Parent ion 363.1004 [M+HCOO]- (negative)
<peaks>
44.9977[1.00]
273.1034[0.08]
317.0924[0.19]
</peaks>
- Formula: C16H15FN2O4
- Which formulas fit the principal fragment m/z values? 273.1034 C15H14FN2O2-; 44.9977 CHO2-
- Assigned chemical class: Quinolines and derivatives / Quinoline carboxylic acids
- Resolved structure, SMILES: CC1COc2c(C3(N)CC3)c(F)cc3c(=O)c(C(=O)O)cn1c23
- Any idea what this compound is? Pazufloxacin
- Instrument: Orbitrap ID-X
- Collision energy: NCE 15
